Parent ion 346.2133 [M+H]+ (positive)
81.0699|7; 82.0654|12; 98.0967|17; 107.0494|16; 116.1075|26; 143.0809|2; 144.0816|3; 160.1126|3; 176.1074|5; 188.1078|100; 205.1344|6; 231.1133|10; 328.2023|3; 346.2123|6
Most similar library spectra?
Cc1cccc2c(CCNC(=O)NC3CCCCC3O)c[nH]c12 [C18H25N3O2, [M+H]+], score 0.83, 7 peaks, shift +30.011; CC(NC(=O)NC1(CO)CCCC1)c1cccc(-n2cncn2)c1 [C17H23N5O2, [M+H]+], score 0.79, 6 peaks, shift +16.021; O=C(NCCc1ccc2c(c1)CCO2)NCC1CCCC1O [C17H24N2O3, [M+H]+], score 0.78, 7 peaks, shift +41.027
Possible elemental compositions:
C10H29FN7O3P (+1.9 ppm), C19H27N3O3 (+2.3 ppm), C14H27F4N3O2 (+6.0 ppm); 26 CHNOPSFCl formulas within 10 ppm
What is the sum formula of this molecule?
C19H27N3O3
Precursor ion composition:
C19H28N3O3+
Fragment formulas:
188.1078 C12H14NO+; 116.1075 C6H14NO+; 98.0967 C6H12N+
Canonical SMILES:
c1cc(CNC(=O)NC2CCCCC2O)ccc1N1CCCCC1=O
Instrument:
Bruker timsTOF Pro 2
Which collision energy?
stepped 20/40/60 eV
CCS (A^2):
178.6
